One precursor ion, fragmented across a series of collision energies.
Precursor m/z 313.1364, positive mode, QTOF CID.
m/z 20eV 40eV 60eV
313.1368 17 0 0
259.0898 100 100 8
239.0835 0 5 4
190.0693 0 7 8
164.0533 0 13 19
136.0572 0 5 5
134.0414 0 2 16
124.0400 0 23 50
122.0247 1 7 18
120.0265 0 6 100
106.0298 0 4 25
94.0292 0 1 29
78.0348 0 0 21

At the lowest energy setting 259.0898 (C11H13F2N2O3+) is the base peak; at the highest, 120.0265 (C4H4F2NO+) is.
{"adduct": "[M+H]+", "fragments": "259.0898 C11H13F2N2O3+, 164.0533 C6H8F2NO2+, 134.0414 C5H6F2NO+, 120.0265 C4H4F2NO+, 94.0292 C5H4NO+", "formula": "C15H18F2N2O3", "smiles": "O=C(c1ccc(OCC2CC2)nc1)N1CCOCC(F)(F)C1"}
